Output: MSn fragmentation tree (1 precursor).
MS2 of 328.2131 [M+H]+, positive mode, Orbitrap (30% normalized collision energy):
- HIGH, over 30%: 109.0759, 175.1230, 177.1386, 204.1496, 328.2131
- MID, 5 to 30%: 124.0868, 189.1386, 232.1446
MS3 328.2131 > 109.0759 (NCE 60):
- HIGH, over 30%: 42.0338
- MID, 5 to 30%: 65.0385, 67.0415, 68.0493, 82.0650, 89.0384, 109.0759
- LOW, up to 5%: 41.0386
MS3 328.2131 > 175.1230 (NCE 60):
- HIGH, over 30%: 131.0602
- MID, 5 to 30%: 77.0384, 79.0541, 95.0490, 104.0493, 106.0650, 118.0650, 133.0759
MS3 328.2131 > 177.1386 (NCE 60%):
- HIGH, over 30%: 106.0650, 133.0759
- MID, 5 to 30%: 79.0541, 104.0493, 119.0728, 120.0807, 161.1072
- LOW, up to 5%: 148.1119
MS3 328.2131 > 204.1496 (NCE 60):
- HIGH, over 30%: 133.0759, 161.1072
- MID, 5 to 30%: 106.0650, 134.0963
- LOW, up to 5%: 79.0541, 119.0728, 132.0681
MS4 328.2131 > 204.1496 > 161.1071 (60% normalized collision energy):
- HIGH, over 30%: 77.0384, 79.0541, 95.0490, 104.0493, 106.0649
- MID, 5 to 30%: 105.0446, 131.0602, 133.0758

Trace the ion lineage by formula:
C18H26N5O+ -(C12H17N3O)-> C6H9N2+
C18H26N5O+ -(C7H11N3O)-> C11H15N2+
C18H26N5O+ -(C7H9N3O)-> C11H17N2+
C18H26N5O+ -(C6H8N2O)-> C12H18N3+ -(C2H5N)-> C10H13N2+
Formula	C18H25N5O
Smiles	CCN(CC)c1ccc(C=NNC(=O)Cn2nc(C)cc2C)cc1
